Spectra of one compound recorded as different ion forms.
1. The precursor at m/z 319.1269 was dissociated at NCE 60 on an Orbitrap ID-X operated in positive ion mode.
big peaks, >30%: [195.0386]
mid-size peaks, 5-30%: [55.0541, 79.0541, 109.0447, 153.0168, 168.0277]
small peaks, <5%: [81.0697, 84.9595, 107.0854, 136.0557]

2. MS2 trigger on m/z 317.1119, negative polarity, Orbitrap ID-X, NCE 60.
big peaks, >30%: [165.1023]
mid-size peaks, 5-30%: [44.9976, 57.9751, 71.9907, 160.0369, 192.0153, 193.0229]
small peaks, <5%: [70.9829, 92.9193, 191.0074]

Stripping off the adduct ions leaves 318.1196 from 319.1269 as [M+H]+, 318.1192 from 317.1119 as [M-H]-.
1. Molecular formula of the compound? C17H19FN2OS
2. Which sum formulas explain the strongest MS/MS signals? from the [M+H]+ precursor, 195.0386 C9H8FN2S+, 109.0447 C7H6F+, 79.0541 C6H7+, 55.0541 C4H7+
3. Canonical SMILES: O=C(CCC1CCCC1)Nc1nc(-c2ccc(F)cc2)cs1
